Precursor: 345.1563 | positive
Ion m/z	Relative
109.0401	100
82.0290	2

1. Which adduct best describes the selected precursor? [M+H]+
2. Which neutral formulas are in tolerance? C12H23F3N4O2S (-1.0 ppm), C17H20N4O4 (+1.7 ppm), C15H25FN4S2 (-4.2 ppm), C17H21ClN6 (-7.6 ppm), C14H21F5N2O2 (-9.6 ppm); 61 CHNOPSFCl formulas within 10 ppm
3. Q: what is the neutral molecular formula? C17H20N4O4
4. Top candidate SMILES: Cn1cc(C(=O)Nc2ccc(OCC(=O)N3CCOCC3)cc2)cn1
5. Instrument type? Bruker timsTOF Pro 2
6. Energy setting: 60 eV
7. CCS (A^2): 186.3
